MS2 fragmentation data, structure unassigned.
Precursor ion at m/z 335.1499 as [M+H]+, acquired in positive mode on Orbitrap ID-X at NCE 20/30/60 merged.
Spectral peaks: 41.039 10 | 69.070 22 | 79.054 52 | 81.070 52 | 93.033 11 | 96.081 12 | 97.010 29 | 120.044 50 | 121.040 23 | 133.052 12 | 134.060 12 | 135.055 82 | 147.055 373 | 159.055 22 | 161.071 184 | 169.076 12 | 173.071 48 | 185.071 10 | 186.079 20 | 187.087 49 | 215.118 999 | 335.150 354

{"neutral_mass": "334.1430", "precursor_ion": "C19H19N4O2+", "fragments": "215.118 C13H15N2O+, 187.087 C11H11N2O+, 161.071 C9H9N2O+, 147.055 C8H7N2O+, 135.055 C7H7N2O+, 120.044 C7H6NO+, 81.070 C6H9+, 79.054 C6H7+", "formula": "C19H18N4O2", "rdbe": "13", "groups": "aniline nitrogen; nitrile; benzene ring; pyridine; piperidine", "smiles": "N#Cc1ccnc(OCC2CCN(c3nc4ccccc4o3)CC2)c1"}
